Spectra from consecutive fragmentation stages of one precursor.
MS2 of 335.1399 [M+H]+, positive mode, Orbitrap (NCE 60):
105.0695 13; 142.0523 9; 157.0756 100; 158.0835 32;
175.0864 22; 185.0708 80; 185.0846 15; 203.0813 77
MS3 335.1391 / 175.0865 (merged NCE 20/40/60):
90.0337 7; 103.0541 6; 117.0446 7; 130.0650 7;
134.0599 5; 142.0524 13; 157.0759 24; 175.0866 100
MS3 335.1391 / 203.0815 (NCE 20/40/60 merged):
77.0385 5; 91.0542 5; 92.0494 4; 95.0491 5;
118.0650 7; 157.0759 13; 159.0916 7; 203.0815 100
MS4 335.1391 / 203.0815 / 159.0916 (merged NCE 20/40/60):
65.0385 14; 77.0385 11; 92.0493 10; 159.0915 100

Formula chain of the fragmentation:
C20H19N2O3+, minus C10H8O2 gives C10H11N2O+
C20H19N2O3+, minus C9H8O gives C11H11N2O2+, minus CO2 gives C10H11N2+
- Which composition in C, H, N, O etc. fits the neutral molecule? C20H18N2O3
- Best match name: 2-(4-methylphenyl)-2-oxoethyl 2,3-dimethyl-6-quinoxalinecarboxylate
- Proposed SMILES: Cc1ccc(C(=O)COC(=O)c2ccc3nc(C)c(C)nc3c2)cc1
